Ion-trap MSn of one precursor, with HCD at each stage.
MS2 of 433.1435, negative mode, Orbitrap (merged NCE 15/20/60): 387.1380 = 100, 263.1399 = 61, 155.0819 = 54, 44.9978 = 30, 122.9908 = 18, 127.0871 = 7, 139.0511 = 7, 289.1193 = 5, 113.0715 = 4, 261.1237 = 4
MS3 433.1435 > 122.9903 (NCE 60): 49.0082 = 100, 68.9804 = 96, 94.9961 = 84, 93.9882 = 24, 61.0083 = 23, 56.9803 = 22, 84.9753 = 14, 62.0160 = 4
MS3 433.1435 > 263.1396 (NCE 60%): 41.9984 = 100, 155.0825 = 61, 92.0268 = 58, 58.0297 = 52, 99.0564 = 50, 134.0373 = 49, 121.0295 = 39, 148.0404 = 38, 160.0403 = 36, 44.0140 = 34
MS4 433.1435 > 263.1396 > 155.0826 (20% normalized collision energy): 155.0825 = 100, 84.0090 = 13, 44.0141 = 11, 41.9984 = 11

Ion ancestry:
C21H25N2O6S- -(C15H22N2O5)-> C6H3OS-
C21H25N2O6S- -(C7H6O3S)-> C14H19N2O3- -(C7H8O)-> C7H11N2O2-
adduct	[M+HCOO]-
formula	C20H24N2O4S
smiles	c1(C(O)CNC(=O)C2CCCN2C(=O)Cc2cccs2)ccc(OC)cc1
